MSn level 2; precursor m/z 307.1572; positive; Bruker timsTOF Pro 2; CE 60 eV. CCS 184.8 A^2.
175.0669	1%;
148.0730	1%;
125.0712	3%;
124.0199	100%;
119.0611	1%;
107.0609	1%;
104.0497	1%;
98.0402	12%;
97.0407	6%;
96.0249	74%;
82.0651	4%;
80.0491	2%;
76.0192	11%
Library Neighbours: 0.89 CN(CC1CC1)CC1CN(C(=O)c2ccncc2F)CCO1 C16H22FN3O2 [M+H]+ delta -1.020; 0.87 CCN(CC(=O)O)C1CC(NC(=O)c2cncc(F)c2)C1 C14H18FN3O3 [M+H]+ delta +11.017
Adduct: [M+H]+
Candidate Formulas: C12H20F2N4O3 (-1.4 ppm), C15H19FN4O2 (+2.4 ppm), C14H24ClFN2O2 (-3.6 ppm), C15H28ClO2P (-5.3 ppm), C8H16F2N10O (+7.4 ppm); 25 CHNOPSFCl formulas within 10 ppm
Formula: C15H19FN4O2
Fragments: 125.0712 C6H9N2O+; 124.0199 C6H3FNO+; 98.0402 C5H5FN+; 96.0249 C5H3FN+; 82.0651 C5H8N+
Smiles: CC(C)N1C(=O)NC2CN(C(=O)c3ccncc3F)CCC21
